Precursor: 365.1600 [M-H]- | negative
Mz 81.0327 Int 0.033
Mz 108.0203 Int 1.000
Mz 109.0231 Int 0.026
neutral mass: 366.1667
candidate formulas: C18H21F3N4O (+1.4 ppm), C20H27FO3S (+2.1 ppm), C8H22F4N10S (-3.5 ppm); 68 CHNOPSFCl formulas within 10 ppm
formula: C18H21F3N4O
fragments: 108.0203 C4H2N3O-, 81.0327 C5H5O-
groups: amide, pyridine, pyrazole, trifluoromethyl
smiles: O=C(CC1CCC(C(F)(F)F)CC1)Nc1cnn(Cc2ccncc2)c1
name: N-{1-[(pyridin-4-yl)methyl]-1H-pyrazol-4-yl}-2-[4-(trifluoromethyl)cyclohexyl]acetamide
instrument: Bruker timsTOF Pro 2
collision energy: 60 eV
ccs: 194.1
